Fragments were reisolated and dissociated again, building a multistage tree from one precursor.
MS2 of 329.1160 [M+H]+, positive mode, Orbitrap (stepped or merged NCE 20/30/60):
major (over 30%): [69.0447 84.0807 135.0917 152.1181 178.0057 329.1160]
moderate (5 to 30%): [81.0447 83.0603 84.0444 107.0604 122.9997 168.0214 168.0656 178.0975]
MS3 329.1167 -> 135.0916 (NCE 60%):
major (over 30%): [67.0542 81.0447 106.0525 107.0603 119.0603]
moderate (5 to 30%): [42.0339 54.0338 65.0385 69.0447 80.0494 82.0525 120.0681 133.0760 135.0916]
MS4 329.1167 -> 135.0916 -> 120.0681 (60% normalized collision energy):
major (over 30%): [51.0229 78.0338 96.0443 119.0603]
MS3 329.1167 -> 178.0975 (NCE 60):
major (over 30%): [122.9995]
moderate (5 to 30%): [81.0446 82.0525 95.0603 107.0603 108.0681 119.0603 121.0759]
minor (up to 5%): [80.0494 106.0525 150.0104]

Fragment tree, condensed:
C17H18ClN4O+ -(C9H7ClN2O)-> C8H11N2+ -(CH3)-> C7H8N2+
C17H18ClN4O+ -(C8H6ClN)-> C9H12N3O+
FORMULA	C17H17ClN4O
NAME	5-chloro-2-[2-(1H-imidazol-2-yl)piperidine-1-carbonyl]-1H-indole
SMILES	O=C(c1cc2cc(Cl)ccc2[nH]1)N1CCCCC1c1ncc[nH]1
